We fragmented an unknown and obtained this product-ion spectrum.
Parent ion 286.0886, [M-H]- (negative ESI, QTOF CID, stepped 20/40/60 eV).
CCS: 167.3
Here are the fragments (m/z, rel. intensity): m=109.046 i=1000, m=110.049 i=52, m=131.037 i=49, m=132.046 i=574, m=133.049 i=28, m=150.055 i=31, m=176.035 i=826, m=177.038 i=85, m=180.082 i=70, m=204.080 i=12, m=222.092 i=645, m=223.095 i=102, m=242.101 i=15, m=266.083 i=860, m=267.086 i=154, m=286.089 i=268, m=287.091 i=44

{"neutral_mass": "287.0958", "precursor_ion": "C16H13FNO3-", "fragments": "266.083 C16H12NO3-; 176.035 C9H6NO3-; 109.046 C7H6F-", "neutral_losses": "FH (hydrogen fluoride) to 266.083", "formula": "C16H14FNO3", "rdbe": "10", "groups": "carboxylic acid; amide; benzene ring; aryl fluoride", "smiles": "Cc1cc(C(=O)O)ccc1NC(=O)Cc1ccccc1F", "name": "4-[2-(2-fluorophenyl)acetamido]-3-methylbenzoic acid"}
